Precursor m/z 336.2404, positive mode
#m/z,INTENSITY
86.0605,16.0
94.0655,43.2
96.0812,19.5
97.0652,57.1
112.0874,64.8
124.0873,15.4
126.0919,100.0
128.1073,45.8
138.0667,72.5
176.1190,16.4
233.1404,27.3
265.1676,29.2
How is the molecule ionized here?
[M+H]+
Predicted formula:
C17H29N5O2
Putative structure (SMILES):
COC1CC(CN2CCCC2)N(CC(=O)Nc2cc(C)nn2C)C1
Instrument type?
Bruker timsTOF Pro 2
Which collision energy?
40 eV
CCS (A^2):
185.1
